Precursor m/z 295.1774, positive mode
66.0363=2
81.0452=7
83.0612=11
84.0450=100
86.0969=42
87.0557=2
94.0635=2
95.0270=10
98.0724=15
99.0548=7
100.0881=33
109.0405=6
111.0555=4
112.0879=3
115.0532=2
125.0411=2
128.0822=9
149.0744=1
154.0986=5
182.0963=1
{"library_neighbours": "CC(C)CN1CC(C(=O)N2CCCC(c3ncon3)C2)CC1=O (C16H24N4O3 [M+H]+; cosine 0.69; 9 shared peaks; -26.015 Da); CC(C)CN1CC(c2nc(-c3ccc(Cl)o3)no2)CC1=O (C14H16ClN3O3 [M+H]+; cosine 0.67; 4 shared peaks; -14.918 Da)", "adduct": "[M+H]+", "formula": "C14H22N4O3", "rdbe": "6", "smiles": "CC(C)CN1CC(C(=O)NCC(C)c2ncon2)CC1=O", "name": "1-(2-methylpropyl)-N-[2-(1,2,4-oxadiazol-3-yl)propyl]-5-oxopyrrolidine-3-carboxamide", "instrument": "Bruker timsTOF Pro 2", "collision_energy": "60 eV", "ccs": "168.7"}
